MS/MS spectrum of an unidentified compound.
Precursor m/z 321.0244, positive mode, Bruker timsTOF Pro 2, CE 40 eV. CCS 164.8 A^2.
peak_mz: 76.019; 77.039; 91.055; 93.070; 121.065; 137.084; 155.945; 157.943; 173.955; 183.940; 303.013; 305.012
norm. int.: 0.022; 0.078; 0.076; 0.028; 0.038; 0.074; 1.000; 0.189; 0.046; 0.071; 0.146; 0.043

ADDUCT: [M+H]+
NEUTRAL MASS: 320.0160
PRECURSOR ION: C14H14BrN2O2+
FRAGMENTS: 303.013 C14H12BrN2O+, 155.945 C5H3BrN+, 137.084 C8H11NO+, 91.055 C7H7+, 77.039 C6H5+
NEUTRAL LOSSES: H2O (water) to 303.013
DIAGNOSTIC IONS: 77.039 = phenyl
FORMULA: C14H13BrN2O2
RDBE: 9
GROUPS: amide; phenol; benzene ring; pyridine; aryl bromide
SMILES: Cc1cc(NC(=O)c2ncccc2Br)cc(C)c1O
